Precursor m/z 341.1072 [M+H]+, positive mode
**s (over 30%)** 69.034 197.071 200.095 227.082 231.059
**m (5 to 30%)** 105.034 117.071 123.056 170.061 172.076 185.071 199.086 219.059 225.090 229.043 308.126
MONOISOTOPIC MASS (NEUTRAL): 340.0994
Formulas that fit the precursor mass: C25H12N2 (-0.4 ppm), C11H15F3N4O5 (+1.4 ppm), C17H16N4O2S (+1.5 ppm), C15H18FN2O4P (+3.2 ppm), C9H20F4N4OS2 (-4.5 ppm); 90 CHNOPSFCl formulas within 10 ppm
Which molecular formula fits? C17H16N4O2S
Degree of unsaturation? 12
SMILES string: Cc1c(-c2ccccc2)[nH]c(SCc2nnc(C3CC3)o2)nc1=O
What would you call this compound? 2-{[(5-cyclopropyl-1,3,4-oxadiazol-2-yl)methyl]sulfanyl}-5-methyl-6-phenyl-1,4-dihydropyrimidin-4-one
MS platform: Bruker timsTOF Pro 2
CE: 40 eV
CCS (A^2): 179.1
